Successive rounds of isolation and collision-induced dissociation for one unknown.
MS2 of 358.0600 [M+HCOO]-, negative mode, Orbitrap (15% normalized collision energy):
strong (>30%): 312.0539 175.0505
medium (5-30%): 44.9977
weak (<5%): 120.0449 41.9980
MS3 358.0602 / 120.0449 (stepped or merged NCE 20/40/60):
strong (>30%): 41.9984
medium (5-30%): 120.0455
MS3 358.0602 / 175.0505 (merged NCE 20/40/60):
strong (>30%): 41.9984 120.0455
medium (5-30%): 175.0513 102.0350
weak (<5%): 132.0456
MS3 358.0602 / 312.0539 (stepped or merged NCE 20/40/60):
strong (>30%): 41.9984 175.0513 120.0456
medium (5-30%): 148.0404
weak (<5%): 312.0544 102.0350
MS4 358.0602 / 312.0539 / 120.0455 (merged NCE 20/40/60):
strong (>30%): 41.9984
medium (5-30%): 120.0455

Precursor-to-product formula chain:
C17H13ClN3O4-, minus C10H7ClN2O3 gives C7H6NO-
C17H13ClN3O4-, minus CH2O2 gives C16H11ClN3O2-, minus C9H5ClN2O gives C7H6NO-
{"formula": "C16H12ClN3O2", "smiles": "O=C(NCc1nc(-c2ccc(Cl)cc2)no1)c1ccccc1"}
